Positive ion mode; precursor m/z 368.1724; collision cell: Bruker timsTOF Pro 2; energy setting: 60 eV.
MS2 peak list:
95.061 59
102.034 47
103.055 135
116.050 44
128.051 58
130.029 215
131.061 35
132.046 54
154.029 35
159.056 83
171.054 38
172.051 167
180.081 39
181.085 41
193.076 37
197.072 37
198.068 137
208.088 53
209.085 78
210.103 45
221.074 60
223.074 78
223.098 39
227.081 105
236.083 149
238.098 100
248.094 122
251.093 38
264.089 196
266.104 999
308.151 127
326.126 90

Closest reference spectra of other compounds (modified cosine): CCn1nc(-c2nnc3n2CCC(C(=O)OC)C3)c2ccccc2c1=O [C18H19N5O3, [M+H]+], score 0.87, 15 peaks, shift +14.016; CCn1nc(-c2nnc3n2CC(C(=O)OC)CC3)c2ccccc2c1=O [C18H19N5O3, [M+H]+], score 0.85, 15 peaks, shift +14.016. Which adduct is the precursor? [M+H]+. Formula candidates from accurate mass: C19H21N5O3 (+1.9 ppm), C15H26FNO8 (+2.4 ppm), C17H20F3N5O (+8.5 ppm), C17H28F3NS2 (+9.8 ppm); 57 CHNOPSFCl formulas within 10 ppm. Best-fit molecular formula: C19H21N5O3. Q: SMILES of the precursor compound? CCCn1nc(-c2nnc3n2CCC(C(=O)OC)C3)c2ccccc2c1=O.
